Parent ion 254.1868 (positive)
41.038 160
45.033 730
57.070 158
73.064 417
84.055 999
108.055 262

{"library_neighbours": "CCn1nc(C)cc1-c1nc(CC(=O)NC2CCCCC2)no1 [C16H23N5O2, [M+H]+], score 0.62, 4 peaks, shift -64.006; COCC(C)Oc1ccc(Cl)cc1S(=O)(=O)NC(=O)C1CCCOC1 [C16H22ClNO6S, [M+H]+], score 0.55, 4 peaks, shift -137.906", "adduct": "[M+H]+", "formula": "C13H23N3O2", "diagnostic_ions": "57.070 = butyl cation", "smiles": "COCC(C)n1ccc(NC(=O)CC(C)(C)C)n1", "instrument": "Orbitrap ID-X", "collision_energy": "NCE 60%"}
